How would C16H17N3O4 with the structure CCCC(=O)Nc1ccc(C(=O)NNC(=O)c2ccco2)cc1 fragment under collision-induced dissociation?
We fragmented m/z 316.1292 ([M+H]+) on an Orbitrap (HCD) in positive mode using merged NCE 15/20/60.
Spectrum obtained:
Big peaks (over 30%)	120.0440 [C7H6NO+], 190.0862 [C11H12NO2+]
Mid-size peaks (5 to 30%)	92.0491 [C6H6N+]
Small peaks (up to 5%)	65.0383, 71.0488 [C4H7O+], 110.0596, 121.0281
